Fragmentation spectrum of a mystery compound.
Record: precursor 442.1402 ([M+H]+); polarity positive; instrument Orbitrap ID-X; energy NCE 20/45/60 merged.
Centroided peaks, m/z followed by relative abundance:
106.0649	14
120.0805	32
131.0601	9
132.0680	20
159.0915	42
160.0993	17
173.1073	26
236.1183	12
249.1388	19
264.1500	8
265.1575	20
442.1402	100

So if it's [M+H]+, the molecule itself is 442.1402 - 1.0073 = 441.1329 Da.
Of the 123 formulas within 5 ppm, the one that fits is C23H21F2N3O2S (+1.5 ppm, RDBE 14).
How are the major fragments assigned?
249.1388 C17H17N2+, loss of C6H5F2NO2S
173.1073 C11H13N2+, loss of C12H9F2NO2S
160.0993 C10H12N2+, loss of C13H10F2NO2S
159.0915 C10H11N2+, loss of C13H11F2NO2S
132.0680 C8H8N2+, loss of C15H14F2NO2S
120.0805 C8H10N+, loss of C15H12F2N2O2S
106.0649 C7H8N+, loss of C16H14F2N2O2S
The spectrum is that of N-{2-[2-(1-ETHYL-1H-1,3-BENZODIAZOL-2-YL)ETHYL]PHENYL}-2,5-DIFLUOROBENZENE-1-SULFONAMIDE, C23H21F2N3O2S, SMILES CCn1c(CCc2ccccc2NS(=O)(=O)c2cc(F)ccc2F)nc2ccccc21.
